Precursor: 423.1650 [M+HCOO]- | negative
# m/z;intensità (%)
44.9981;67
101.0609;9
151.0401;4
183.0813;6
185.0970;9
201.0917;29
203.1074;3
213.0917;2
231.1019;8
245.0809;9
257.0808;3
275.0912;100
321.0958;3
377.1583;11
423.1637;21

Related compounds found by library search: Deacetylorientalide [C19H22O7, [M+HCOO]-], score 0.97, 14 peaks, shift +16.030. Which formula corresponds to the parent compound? C20H26O7. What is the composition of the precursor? C21H27O9-. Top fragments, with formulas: 275.0912 C15H15O5-; 201.0917 C13H13O2-; 44.9981 CHO2-. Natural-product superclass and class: Terpenoids; Sesquiterpenoids. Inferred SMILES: C=C1C(=O)OC2C=C(CO)CCC=C(C=O)C(O)C(OC(=O)C(C)CC)C12. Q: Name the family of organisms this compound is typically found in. Asteraceae. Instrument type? Orbitrap ID-X. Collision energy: 15% (normalized).
